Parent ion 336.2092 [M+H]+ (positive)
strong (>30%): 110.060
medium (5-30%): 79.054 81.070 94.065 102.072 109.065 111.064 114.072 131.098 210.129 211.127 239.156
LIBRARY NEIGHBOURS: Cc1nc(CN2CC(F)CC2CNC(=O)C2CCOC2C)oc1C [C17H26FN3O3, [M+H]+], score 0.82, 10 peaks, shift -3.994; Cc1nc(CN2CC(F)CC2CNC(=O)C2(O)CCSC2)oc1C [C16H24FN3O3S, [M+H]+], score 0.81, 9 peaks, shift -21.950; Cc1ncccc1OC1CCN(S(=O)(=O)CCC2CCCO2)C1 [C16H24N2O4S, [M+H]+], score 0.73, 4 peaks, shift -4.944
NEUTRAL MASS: 335.2009
CANDIDATE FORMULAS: C15H27F2N3O3 (-0.4 ppm), C18H26FN3O2 (+3.0 ppm), C15H30FN3O2S (-7.0 ppm), C15H27F6N (-8.5 ppm); 21 CHNOPSFCl formulas within 10 ppm
FORMULA: C18H26FN3O2
FRAGMENTS: 210.129 C12H17FNO+, 131.098 C6H12FN2+, 114.072 C6H9FN+, 110.060 C6H8NO+, 102.072 C5H9FN+, 94.065 C6H8N+, 81.070 C6H9+, 79.054 C6H7+
SMILES: Cc1nc(CN2CC(F)CC2CNC(=O)C2CC2C2CC2)oc1C
INSTRUMENT: Bruker timsTOF Pro 2
COLLISION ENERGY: 40 eV
CCS: 183.1
